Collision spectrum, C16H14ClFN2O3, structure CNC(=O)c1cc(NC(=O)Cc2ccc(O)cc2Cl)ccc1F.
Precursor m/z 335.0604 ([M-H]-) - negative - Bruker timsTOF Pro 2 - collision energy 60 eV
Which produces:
s (above 30% of base peak): 148.0406 [C8H6NO2-]. m (5-30%): 110.0404 [C6H5FN-] 120.0456 [C7H6NO-] 146.0255 147.0326 212.0504. w (below 5%): 121.0293 222.0603.
CCS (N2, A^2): 167.3
